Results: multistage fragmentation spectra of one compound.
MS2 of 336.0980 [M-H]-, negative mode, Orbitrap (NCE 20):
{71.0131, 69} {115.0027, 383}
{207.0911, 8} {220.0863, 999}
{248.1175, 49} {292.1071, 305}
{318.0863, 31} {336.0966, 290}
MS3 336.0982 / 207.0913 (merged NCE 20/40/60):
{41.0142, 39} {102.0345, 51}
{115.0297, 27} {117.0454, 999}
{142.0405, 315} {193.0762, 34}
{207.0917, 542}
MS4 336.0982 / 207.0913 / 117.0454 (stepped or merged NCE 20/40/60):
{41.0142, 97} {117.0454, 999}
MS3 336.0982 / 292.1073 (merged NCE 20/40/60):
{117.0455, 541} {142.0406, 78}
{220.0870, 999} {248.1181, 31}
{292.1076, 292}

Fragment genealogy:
C18H14N3O4-, minus C4H3NO4 gives C14H11N2-
C18H14N3O4-, minus CO2 gives C17H14N3O2-
- Neutral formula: C18H15N3O4
- Deduced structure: c12ccccc1nc(-c1ccccc1)nc2NC(CC(=O)O)C(=O)O
